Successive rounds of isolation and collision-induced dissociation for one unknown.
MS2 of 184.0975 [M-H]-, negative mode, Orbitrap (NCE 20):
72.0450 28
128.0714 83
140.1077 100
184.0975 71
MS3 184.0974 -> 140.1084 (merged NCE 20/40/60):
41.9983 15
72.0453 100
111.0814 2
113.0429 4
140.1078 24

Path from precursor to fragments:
C9H14NO3- -(CO2)-> C8H14NO-
- Deduce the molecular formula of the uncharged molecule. C9H15NO3
- Compound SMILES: CCC(=O)N1CCCC(C(=O)O)C1
